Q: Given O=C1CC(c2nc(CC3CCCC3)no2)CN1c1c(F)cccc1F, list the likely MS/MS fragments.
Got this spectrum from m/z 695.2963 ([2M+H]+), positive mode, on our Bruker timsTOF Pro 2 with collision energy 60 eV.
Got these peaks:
179.118 100 C10H15N2O+
125.108 45 C7H13N2+
207.113 44 C11H15N2O2+
196.056 32
142.046 25 C7H6F2N+
219.113 12 C12H15N2O2+
126.091 11
168.058 4
100.039 4
224.050 3
180.115 3
137.107 2 C8H13N2+
